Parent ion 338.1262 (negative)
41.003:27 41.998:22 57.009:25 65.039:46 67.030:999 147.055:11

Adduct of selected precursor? [M-H]-
What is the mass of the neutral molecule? 339.1331
Which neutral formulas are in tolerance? C17H17N5O3 (+1.0 ppm), C9H18F5N5O3 (+1.5 ppm), C15H19F2N5S (+1.6 ppm), C14H18FN5O4 (-2.4 ppm), C16H21NO7 (+4.9 ppm); 24 CHNOPSFCl formulas within 5 ppm
Which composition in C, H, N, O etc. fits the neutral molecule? C17H17N5O3
Telltale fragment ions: 41.998 = cyanate
Ring/double-bond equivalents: 12
Suggested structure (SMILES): Cc1ccc(NC(=O)NNC(=O)c2ccc(Cn3cccn3)o2)cc1
Which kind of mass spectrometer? Orbitrap ID-X
CE: 60% (normalized)
